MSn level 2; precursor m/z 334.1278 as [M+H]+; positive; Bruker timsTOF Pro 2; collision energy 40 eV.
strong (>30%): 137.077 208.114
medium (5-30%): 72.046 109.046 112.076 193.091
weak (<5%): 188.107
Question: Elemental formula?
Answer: C18H20FNO2S
Question: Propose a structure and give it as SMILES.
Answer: CC(C)(C(=O)NCCS(=O)c1ccccc1)c1ccc(F)cc1
